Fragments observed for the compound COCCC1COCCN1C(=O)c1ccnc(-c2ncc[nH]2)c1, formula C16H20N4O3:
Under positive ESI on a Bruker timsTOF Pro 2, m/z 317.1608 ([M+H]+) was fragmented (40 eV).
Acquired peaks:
285.1355,5% = C15H17N4O2+
257.1042,26% = C13H13N4O2+
215.0930,6% = C11H11N4O+
201.0772,3% = C10H9N4O+
172.0510,43% = C9H6N3O+
144.0559,100% = C8H6N3+
117.0451,7% = C7H5N2+
CCS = 169.8
